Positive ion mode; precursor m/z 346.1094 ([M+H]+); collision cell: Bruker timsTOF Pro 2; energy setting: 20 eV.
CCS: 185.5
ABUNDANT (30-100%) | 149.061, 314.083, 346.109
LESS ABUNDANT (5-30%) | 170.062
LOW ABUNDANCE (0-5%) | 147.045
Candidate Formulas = C11H14ClF2N9 (-2.2 ppm), C14H12F5N5 (+2.4 ppm), C18H16FNO5 (+2.5 ppm), C12H25FNO3PS2 (+6.9 ppm); 76 CHNOPSFCl formulas within 10 ppm
Formula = C18H16FNO5
Neutral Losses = CH4O (methanol) to 314.083
Smiles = COC(=O)c1cc(NC(=O)Cc2ccc3c(c2)OCCO3)ccc1F
